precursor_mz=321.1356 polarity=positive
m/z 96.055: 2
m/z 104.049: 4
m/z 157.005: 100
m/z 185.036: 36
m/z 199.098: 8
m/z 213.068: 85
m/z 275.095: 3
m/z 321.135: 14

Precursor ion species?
[M+H]+
What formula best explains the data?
C17H21ClN2O2
What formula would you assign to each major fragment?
213.068 C11H14ClO2+; 185.036 C9H10ClO2+; 104.049 C7H6N+
Any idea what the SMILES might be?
CCOc1cc(CNCc2ccccn2)cc(Cl)c1OCC
Which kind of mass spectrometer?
Orbitrap ID-X
Energy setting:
merged NCE 15/20/30/45/60
